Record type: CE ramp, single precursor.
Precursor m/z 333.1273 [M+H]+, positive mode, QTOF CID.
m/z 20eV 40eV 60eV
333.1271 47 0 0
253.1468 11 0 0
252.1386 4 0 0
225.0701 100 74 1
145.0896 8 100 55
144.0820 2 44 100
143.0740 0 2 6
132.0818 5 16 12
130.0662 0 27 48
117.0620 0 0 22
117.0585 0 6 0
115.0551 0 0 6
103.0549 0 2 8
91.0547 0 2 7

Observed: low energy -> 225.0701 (C10H13N2O2S+) base peak; high energy -> 144.0820 (C10H10N+) base peak.
Q: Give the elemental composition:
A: C17H20N2O3S
Q: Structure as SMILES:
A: O=S(N)(=O)c1ccc2c(c1)CCN2CCOc1cccc(C)c1
